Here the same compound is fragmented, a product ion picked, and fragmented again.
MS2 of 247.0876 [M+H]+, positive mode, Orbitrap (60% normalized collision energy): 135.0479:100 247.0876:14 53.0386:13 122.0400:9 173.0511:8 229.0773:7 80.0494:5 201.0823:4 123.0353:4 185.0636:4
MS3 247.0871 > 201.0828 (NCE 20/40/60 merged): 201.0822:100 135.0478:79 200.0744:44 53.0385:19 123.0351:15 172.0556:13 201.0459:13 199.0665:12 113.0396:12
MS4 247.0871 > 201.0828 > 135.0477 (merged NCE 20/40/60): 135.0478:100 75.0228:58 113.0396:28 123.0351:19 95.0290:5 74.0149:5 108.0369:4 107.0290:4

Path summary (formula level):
C13H12FN2O2+ -(CH2O2)-> C12H10FN2+
1. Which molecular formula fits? C13H11FN2O2
2. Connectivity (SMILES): O=C(O)c1nn(-c2ccccc2F)c2c1CCC2
